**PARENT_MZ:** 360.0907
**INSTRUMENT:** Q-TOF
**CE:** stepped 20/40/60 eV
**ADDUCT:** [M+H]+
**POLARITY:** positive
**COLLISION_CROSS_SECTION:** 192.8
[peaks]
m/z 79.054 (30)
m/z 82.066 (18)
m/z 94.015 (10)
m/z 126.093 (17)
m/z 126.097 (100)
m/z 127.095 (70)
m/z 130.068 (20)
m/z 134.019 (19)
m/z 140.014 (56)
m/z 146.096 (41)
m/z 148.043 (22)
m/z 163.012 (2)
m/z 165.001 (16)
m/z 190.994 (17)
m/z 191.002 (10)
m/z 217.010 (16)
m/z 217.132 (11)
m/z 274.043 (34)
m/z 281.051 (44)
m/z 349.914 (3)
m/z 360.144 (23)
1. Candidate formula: C18H17NO5S
2. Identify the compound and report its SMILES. O=C(O)COc1cccc(CNC(=O)C2CSc3ccccc3O2)c1
